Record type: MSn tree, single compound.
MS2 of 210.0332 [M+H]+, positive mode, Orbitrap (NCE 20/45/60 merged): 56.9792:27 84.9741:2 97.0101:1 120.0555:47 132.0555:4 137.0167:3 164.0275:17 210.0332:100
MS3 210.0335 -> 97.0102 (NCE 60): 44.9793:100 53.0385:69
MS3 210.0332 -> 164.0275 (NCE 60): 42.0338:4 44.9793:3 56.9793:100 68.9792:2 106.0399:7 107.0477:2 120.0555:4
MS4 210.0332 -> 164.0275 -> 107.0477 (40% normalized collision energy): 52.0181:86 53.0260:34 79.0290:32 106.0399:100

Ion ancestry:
C8H8N3O2S+ -(CH2O2)-> C7H6N3S+
- Formula: C8H7N3O2S
- In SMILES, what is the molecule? Cn1cc(-c2nc(C(=O)O)cs2)cn1
